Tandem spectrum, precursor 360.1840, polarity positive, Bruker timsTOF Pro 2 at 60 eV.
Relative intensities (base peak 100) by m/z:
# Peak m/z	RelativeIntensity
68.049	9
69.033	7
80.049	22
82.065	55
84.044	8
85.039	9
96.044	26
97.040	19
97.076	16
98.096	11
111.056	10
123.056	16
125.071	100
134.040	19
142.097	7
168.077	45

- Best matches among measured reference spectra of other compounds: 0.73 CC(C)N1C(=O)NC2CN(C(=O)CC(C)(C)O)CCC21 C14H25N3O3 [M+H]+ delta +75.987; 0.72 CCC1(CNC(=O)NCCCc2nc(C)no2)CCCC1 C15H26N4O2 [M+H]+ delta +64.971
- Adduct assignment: [M+H]+
- Formula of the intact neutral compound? C18H22FN5O2
- Suggested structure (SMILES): CC(C)N1C(=O)NC2CN(C(=O)NCc3ccc(C#N)c(F)c3)CCC21
